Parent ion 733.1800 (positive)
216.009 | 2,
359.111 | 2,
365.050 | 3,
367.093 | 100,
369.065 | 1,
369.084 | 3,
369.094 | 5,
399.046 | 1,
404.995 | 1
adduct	[2M+H]+
formula	C17H16F2N2O3S
smiles	CNS(=O)(=O)c1cc(C(=O)N2CCCc3cc(F)ccc32)ccc1F
instrument	Bruker timsTOF Pro 2
collision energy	40 eV
ccs	248.5
